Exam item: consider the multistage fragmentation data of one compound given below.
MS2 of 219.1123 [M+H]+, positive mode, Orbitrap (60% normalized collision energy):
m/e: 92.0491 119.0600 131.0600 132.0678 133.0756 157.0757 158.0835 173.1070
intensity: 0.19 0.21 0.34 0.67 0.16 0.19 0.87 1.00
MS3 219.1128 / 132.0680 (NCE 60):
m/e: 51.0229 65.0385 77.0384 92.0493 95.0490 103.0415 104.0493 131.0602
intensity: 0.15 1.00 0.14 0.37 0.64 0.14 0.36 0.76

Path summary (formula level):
C12H15N2O2+, minus C4H7O2 gives C8H8N2+
Suggest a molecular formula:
C12H14N2O2
Top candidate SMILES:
C(c1nc2ccccc2[nH]1)C(C)(C)C(=O)O
